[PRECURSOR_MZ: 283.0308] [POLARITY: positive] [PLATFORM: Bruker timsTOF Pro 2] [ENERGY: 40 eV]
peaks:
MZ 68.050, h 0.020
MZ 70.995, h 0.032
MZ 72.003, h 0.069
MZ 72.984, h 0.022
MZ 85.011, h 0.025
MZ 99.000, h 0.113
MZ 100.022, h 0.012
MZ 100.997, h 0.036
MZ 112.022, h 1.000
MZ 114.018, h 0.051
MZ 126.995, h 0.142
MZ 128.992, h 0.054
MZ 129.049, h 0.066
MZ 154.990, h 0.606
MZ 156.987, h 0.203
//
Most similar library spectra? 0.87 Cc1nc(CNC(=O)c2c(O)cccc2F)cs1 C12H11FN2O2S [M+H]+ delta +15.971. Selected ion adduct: [M+H]+. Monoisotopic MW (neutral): 282.0230. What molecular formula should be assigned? C12H11ClN2O2S. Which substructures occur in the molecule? amide, phenol, benzene ring, thiazole, aryl chloride. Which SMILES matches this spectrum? Cc1csc(CNC(=O)c2cc(Cl)ccc2O)n1.
